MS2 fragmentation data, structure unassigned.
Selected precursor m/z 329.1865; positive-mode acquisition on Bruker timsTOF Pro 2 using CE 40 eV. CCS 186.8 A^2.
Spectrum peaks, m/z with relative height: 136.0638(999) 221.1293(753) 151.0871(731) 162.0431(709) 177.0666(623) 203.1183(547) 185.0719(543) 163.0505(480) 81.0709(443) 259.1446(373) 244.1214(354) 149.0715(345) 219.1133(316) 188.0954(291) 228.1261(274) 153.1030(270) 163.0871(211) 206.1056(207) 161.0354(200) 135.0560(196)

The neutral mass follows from [M+H-H2O]+ as 329.1865 + 17.0033 = 346.1898 Da.
39 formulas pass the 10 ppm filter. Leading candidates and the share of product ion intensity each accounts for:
C12H26N8O2S -0.4 ppm, 87%
C19H26N2O4 +1.5 ppm, 100%
C13H27N6O3P +4.5 ppm, 89%
C12H23FN8O3 +6.0 ppm, 92%
Record: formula C19H26N2O4; mass accuracy +1.5 ppm; RDBE 8; chosen by fragment support.
Taking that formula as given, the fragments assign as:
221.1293 C12H17N2O2+, loss of C7H8O
177.0666 C9H9N2O2+, loss of C10H16O
162.0431 C8H6N2O2+, loss of C11H19O
151.0871 C8H11N2O+, loss of C11H14O2
136.0638 C7H8N2O+, loss of C12H17O2
Explained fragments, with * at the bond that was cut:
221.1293 *Nc1ccc2c(c1)N(C)C(=O)C(C)(C)CO2
ID: CN1C(=O)C(C)(C)COc2ccc(NC(=O)CC3(O)CCCC3)cc21  FORMULA: C19H26N2O4
